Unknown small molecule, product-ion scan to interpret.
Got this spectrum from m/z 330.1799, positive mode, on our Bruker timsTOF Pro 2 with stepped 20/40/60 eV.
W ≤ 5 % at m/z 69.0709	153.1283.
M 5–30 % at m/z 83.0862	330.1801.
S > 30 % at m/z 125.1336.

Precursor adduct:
[M+H]+
What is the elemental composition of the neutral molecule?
C16H22F3N3O
Assigned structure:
CC1CCC(C)(C(=O)NCc2nccc(C(F)(F)F)n2)C1(C)C
What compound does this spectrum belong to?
(1R,3S)-1,2,2,3-tetramethyl-N-{[4-(trifluoromethyl)pyrimidin-2-yl]methyl}cyclopentane-1-carboxamide
